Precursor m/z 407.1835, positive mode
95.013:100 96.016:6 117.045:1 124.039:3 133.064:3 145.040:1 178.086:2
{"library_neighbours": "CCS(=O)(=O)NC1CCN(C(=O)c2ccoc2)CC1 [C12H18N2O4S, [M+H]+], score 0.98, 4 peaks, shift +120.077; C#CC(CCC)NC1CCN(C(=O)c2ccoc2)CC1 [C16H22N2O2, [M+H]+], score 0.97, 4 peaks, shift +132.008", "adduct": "[M+H]+", "formula": "C21H22N6O3", "fragments": "124.039 C6H6NO2+; 95.013 C5H3O2+", "smiles": "O=C(Nc1cccc(-c2nnnn2C2CC2)c1)C1CCN(C(=O)c2ccco2)CC1", "instrument": "Bruker timsTOF Pro 2", "collision_energy": "60 eV", "ccs": "188.8"}
